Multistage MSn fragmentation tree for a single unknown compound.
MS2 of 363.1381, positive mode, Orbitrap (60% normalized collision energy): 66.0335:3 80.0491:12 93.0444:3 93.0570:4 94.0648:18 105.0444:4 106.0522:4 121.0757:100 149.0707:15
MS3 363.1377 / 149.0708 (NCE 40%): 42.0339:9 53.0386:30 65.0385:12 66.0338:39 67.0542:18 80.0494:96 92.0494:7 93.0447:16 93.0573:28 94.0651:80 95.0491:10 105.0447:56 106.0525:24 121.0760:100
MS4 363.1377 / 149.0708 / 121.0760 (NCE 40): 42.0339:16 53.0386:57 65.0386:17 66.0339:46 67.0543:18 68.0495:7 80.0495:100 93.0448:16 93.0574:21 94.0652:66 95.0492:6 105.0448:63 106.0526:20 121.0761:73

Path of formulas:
C18H21ClFN4O+, minus C10H12ClFN2 gives C8H9N2O+, minus CO gives C7H9N2+
adduct	[M+H]+
formula	C18H20ClFN4O
smiles	Cn1ncc(C(=O)NC2CCN(c3ccc(Cl)c(F)c3)C2)c1C1CC1
name	N-[1-(4-chloro-3-fluorophenyl)pyrrolidin-3-yl]-5-cyclopropyl-1-methyl-1H-pyrazole-4-carboxamide
